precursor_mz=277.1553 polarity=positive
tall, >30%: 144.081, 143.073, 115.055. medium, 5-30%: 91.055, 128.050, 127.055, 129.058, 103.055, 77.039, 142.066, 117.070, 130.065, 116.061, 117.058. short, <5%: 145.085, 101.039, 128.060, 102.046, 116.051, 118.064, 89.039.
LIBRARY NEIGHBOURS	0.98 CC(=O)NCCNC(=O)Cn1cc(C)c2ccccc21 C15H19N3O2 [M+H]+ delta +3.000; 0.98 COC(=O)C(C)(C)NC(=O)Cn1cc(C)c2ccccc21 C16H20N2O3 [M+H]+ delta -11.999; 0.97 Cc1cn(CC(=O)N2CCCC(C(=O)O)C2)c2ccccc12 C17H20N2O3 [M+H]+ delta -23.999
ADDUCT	[M+H]+
FORMULA	C15H20N2O3
PRECURSOR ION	C15H21N2O3+
FRAGMENTS	144.081 C10H10N+; 143.073 C10H9N+; 128.050 C9H6N+; 127.055 C10H7+; 115.055 C9H7+
DIAGNOSTIC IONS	130.065 = indolylmethyl (quinolinium); 77.039 = phenyl
SMILES	Cc1cn(CC(=O)NC(C)(CO)CO)c2ccccc12
INSTRUMENT	Bruker timsTOF Pro 2
COLLISION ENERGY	60 eV
